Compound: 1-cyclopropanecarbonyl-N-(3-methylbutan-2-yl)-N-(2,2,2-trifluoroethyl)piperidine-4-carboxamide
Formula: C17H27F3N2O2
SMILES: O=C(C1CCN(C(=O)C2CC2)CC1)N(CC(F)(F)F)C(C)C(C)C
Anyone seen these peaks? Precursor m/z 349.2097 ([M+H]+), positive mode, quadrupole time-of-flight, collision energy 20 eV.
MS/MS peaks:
abundant, >30% | 180.1029,349.2105
less abundant, 5-30% | 112.0761,152.1078,279.1319,281.1846
low abundance, <5% | 211.1057
